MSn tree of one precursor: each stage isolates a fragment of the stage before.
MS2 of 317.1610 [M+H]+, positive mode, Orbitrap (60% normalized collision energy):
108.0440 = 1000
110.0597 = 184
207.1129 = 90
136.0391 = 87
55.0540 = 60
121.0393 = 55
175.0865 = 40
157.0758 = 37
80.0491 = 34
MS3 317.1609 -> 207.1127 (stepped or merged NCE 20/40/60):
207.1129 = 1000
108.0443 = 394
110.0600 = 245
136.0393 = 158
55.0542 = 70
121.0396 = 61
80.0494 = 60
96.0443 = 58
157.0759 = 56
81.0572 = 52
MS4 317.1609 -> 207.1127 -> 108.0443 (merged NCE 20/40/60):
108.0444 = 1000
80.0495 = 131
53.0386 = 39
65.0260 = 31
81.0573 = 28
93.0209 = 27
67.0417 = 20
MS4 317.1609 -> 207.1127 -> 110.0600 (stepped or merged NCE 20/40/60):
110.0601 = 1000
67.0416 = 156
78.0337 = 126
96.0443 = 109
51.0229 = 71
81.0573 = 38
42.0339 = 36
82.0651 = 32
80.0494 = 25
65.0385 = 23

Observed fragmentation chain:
C16H21N4O3+ -(C5H6N2O)-> C11H15N2O2+ -(C5H9NO)-> C6H6NO+
C16H21N4O3+ -(C5H6N2O)-> C11H15N2O2+ -(C5H7NO)-> C6H8NO+
What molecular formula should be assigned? C16H20N4O3. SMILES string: CC(C)C(NC(=O)c1cccc(=O)n1C)c1nc(C2CC2)no1.
